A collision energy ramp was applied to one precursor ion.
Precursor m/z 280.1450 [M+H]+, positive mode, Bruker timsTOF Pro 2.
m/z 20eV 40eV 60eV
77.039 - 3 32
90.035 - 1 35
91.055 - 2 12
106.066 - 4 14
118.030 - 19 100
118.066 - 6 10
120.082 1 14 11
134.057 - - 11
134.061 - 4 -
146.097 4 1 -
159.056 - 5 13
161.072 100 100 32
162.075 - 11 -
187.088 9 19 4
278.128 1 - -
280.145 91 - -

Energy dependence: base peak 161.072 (C9H9N2O+) at low CE -> 118.030 (C7H4NO+) at high CE.
Q: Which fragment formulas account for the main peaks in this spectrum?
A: 187.088 C11H11N2O+, 161.072 C9H9N2O+, 159.056 C9H7N2O+, 120.082 C8H10N+, 118.066 C8H8N+, 118.030 C7H4NO+, 106.066 C7H8N+, 91.055 C7H7+
Q: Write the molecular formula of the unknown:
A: C17H17N3O
Q: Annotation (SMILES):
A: c1ccc(N2CCN(c3nccc4occc34)CC2)cc1
Q: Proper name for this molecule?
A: 1-{furo[3,2-c]pyridin-4-yl}-4-phenylpiperazine
